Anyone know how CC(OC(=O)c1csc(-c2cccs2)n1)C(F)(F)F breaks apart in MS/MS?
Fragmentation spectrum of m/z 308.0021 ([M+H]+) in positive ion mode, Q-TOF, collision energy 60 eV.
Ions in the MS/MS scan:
m/z:94.9956 | abundance:0.04; m/z:108.9988 | abundance:0.03; m/z:122.0065 | abundance:1.00; m/z:124.0023 | abundance:0.06; m/z:134.0064 | abundance:0.05; m/z:138.9675 | abundance:0.04; m/z:165.9783 | abundance:0.09 | ann:C7H4NS2+; m/z:193.9735 | abundance:0.04
Collision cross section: 161.4
